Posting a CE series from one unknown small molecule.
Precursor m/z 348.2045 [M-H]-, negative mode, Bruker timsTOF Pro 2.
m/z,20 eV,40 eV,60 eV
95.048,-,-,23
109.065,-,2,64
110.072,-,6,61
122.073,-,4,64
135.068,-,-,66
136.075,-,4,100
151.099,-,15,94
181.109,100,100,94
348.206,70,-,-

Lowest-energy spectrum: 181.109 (C8H13N4O-) on top. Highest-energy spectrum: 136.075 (C8H10NO-) on top.
formula: C17H27N5O3
smiles: CCc1n[nH]c(C2CN(C(=O)CC3CCCCN3C(C)=O)CCO2)n1
